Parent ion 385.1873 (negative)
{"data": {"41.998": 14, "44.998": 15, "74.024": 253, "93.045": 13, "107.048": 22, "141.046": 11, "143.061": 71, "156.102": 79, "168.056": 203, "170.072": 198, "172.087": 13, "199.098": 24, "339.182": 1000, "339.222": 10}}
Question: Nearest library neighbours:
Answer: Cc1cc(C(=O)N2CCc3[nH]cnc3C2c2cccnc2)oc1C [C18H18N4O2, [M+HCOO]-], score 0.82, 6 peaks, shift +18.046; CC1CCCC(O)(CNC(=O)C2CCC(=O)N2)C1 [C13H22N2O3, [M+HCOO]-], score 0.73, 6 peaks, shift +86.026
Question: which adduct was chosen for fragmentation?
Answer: [M+HCOO]-
Question: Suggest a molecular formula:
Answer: C19H24N4O2
Question: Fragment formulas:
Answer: 339.182 C19H23N4O2-, 168.056 C10H6N3-, 74.024 C2H4NO2-
Question: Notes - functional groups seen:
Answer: amide; pyridine; imidazole
Question: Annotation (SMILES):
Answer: O=C(COC1CCCCC1)N1CCc2[nH]cnc2C1c1cccnc1
Question: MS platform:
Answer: Orbitrap ID-X, MSn scans merged into one pseudo-MS2
Question: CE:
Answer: merged NCE 15/20/40/60
